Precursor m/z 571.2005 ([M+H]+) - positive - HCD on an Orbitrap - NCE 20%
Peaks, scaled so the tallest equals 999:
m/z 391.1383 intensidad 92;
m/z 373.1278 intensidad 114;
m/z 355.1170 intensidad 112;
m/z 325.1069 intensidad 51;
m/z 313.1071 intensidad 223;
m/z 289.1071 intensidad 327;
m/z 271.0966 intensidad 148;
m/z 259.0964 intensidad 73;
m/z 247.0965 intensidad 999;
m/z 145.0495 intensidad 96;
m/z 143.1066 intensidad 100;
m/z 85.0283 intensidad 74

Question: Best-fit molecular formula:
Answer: C26H34O14
Question: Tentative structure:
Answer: COc1cc(OC2OC(COC3OC(CO)C(O)C(O)C3O)C(O)C(O)C2O)c2c(O)c(C(C)=O)c(C)cc2c1
Question: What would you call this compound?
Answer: Torachrysone gentiobioside
Question: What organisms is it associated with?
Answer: Senna tora
